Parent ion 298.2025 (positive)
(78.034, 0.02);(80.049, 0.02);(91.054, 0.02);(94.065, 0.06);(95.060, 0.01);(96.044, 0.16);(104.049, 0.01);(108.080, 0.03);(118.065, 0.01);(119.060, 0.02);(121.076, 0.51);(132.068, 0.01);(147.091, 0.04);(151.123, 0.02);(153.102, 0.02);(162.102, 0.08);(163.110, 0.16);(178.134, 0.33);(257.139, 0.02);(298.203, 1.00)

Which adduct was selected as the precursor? [M+H]+. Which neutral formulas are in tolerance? C17H23N5 (-0.4 ppm), C14H24FN5O (-4.3 ppm), C14H29F2NOS (+4.8 ppm); 6 CHNOPSFCl formulas within 5 ppm. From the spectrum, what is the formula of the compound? C17H23N5. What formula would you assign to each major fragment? 178.134 C10H16N3+, 163.110 C9H13N3+, 121.076 C7H9N2+. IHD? 9. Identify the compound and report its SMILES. CCc1cc(CC)nc(N2CCN(c3ccccn3)CC2)n1. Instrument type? Orbitrap ID-X. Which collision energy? stepped or merged NCE 15/20/30/60.
